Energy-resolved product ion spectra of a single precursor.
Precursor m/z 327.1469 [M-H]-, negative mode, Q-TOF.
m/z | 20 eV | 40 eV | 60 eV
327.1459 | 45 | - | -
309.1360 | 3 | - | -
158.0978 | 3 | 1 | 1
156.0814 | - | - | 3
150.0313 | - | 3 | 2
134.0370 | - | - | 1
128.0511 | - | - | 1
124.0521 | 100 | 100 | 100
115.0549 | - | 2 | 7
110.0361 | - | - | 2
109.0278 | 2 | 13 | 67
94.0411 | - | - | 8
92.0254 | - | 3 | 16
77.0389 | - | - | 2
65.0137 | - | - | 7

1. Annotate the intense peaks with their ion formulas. 124.0521 C5H6N3O-, 109.0278 C6H5O2-, 92.0254 C4H2N3-
2. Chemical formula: C17H20N4O3
3. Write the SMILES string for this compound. COc1nccc(NC(=O)N(CCO)C2CCc3ccccc32)n1
